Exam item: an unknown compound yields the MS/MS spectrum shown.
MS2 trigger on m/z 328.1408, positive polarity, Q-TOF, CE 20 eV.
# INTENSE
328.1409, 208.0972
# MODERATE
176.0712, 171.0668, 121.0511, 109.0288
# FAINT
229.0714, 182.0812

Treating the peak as [M+H]+ leaves a neutral of 328.1408 - 1.0073 = 327.1335 Da.
41 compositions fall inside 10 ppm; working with C16H17N5O3 (+1.2 ppm; RDBE 11).
So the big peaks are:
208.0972 C11H14NO3+, loss of C5H4N4
176.0712 C10H10NO2+, loss of C6H8N4O
171.0668 C9H7N4+, loss of C7H11NO3
121.0511 C5H5N4+, loss of C11H13NO3
109.0288 C6H5O2+, loss of C10H13N5O
Fragment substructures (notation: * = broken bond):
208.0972 *C1CC(OC)CN1C(=O)c1occc1C
176.0712 *C1CC(*)N(C(=O)c2occc2C)C1
121.0511 *c1nnc2cnccn12
109.0288 *C(=O)c1occc1C
Spectrum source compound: COC1CC(c2nnc3cnccn23)N(C(=O)c2occc2C)C1, C16H17N5O3.
